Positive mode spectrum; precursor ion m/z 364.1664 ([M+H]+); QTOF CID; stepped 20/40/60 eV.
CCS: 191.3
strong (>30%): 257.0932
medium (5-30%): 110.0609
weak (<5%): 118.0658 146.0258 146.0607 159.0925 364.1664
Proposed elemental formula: C21H21N3O3. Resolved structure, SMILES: C(=O)(Cc1c(C)noc1C)Nc1cccc(C(=O)Nc2cccc(C)c2)c1.
